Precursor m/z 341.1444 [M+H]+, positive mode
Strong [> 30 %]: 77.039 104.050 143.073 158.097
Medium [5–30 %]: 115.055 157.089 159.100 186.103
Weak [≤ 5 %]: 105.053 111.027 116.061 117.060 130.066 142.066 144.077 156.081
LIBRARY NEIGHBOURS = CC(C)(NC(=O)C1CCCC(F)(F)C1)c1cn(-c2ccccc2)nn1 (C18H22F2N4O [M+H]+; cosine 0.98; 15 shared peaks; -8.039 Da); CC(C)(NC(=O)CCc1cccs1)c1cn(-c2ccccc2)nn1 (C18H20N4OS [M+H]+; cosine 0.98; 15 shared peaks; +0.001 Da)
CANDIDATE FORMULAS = C15H21FN4O2S (+0.6 ppm), C10H22ClFN8S (+3.1 ppm), C18H20N4OS (+3.9 ppm), C16H22FN2O3P (+5.6 ppm); 59 CHNOPSFCl formulas within 10 ppm
FORMULA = C18H20N4OS
SMILES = CC(C(=O)NC(C)(C)c1cn(-c2ccccc2)nn1)c1cccs1
NAME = N-[2-(1-phenyl-1H-1,2,3-triazol-4-yl)propan-2-yl]-2-(thiophen-2-yl)propanamide
INSTRUMENT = Bruker timsTOF Pro 2
COLLISION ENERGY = 20/40/60 eV combined
CCS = 184.0
